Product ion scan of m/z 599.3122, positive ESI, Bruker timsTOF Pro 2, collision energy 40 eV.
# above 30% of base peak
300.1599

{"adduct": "[2M+H]+", "neutral_mass": "299.1521", "formula": "C18H21NO3"}
